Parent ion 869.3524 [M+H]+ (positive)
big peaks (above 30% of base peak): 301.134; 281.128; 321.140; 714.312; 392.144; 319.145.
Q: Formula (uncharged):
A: C40H52F4N6O9S
Q: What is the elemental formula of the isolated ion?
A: C40H53F4N6O9S+
Q: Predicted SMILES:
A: CCC1C2CN(C(=O)C(C(C)(C)C)NC(=O)OC3CC3CCCCC(F)(F)c3nc4ccc(OC)cc4nc3O2)C1C(=O)NC1(C(=O)NS(=O)(=O)C2(C)CC2)CC1C(F)F
Q: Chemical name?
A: Voxilaprevir
Q: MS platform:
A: Orbitrap ID-X
Q: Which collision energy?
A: NCE 15%
